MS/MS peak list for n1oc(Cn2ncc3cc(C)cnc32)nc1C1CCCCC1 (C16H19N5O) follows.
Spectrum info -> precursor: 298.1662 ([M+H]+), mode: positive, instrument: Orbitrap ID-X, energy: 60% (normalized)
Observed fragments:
BEGIN PEAKS
	m/z 55.0540: 20
	m/z 65.0383: 4
	m/z 71.0600: 3
	m/z 91.0538: 8
	m/z 92.0491: 10
	m/z 110.0597: 11
	m/z 117.0569: 6
	m/z 118.0647: 8
	m/z 119.0600: 20
	m/z 125.1069: 6
	m/z 134.0709: 5
	m/z 146.0709: 100
END PEAKS
